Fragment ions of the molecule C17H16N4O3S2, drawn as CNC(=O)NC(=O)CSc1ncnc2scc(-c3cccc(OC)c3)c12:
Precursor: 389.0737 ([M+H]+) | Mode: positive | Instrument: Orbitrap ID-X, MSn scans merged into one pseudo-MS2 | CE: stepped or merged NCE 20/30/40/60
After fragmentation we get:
Mass         Relative
-------------------------
180.9888     6.3
196.0214     5.4
201.0367     4.8
211.0324     4.8
226.0320     11.3
228.0476     5.7
229.9966     3.9
239.0272     12.9
243.0043     4.0
253.0427     8.7
254.0505     9.9
257.9913     4.0
272.0070     8.4
273.0149     9.6
287.0306     50.1
315.0256     100.0
